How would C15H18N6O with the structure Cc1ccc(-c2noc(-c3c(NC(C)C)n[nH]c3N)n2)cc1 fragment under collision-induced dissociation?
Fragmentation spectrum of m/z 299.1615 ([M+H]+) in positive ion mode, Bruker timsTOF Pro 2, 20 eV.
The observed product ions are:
**Major [> 30 %]** 257.1148,299.1619
**Moderate [5–30 %]** 167.0934,240.0883
**Minor [≤ 5 %]** 125.0463,149.0826
